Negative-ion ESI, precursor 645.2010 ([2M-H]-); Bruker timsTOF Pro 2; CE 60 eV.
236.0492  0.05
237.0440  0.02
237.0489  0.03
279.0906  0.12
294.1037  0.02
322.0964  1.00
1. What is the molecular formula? C15H18ClN3O3
2. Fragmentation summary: 322.0964 C15H17ClN3O3-; 279.0906 C14H16ClN2O2-; 236.0492 C12H11ClNO2-
3. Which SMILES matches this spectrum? O=C(c1cc(Cl)ccc1O)N1CCC(N2CCNC2=O)CC1
